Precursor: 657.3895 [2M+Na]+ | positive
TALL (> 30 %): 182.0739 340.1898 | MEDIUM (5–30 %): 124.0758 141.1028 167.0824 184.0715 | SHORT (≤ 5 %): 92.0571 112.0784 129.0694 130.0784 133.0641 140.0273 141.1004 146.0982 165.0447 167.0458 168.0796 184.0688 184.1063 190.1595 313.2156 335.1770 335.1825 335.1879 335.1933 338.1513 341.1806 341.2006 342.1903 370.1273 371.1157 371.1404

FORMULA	C19H27NO3
FRAGMENTS	182.0739 C13H10O+; 124.0758 C7H10NO+
RDBE	7
SMILES	Cc1cccc(C2(CNC(=O)C3(O)CCOCC3)CCCC2)c1
INSTRUMENT	Bruker timsTOF Pro 2
COLLISION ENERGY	60 eV
CCS	251.2
